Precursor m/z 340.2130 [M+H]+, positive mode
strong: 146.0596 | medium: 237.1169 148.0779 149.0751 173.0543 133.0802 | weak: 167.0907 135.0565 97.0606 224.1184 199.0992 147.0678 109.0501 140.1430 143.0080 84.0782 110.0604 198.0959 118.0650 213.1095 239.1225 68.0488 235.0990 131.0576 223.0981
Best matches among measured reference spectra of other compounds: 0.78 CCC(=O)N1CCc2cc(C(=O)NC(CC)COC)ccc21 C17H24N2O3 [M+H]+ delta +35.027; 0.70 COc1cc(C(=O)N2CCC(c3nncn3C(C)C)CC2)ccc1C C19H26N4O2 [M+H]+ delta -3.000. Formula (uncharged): C19H25N5O. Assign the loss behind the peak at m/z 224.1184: C5H12N2O. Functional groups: methoxy, tertiary amine, pyridine, pyrrolidine, pyrimidine. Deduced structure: COCCN1CCC(Nc2nc(-c3cccnc3)nc3c2CCC3)C1. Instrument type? Bruker timsTOF Pro 2. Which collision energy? 60 eV. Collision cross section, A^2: 178.3.
